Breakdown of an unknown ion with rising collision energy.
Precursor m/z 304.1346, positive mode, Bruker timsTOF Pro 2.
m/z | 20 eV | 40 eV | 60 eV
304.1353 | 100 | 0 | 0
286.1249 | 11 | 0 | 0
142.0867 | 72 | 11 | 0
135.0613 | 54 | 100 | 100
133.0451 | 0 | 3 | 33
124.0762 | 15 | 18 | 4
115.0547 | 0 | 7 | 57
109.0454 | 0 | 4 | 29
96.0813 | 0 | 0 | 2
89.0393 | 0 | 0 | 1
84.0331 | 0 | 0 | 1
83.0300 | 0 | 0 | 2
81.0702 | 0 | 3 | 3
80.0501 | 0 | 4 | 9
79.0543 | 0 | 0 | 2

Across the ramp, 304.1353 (C17H19FNO3+) is the base peak at the low end and 135.0613 (C9H8F+) at the high end.
{"adduct": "[M+H]+", "fragments": "286.1249 C17H17FNO2+, 142.0867 C7H12NO2+, 135.0613 C9H8F+, 133.0451 C9H6F+, 124.0762 C7H10NO+, 115.0547 C9H7+, 109.0454 C7H6F+", "formula": "C17H18FNO3", "smiles": "O=C(O)C1CC2CCC1N2C(=O)C1CCc2cc(F)ccc21", "name": "7-(5-fluoro-2,3-dihydro-1H-indene-1-carbonyl)-7-azabicyclo[2.2.1]heptane-2-carboxylic acid"}
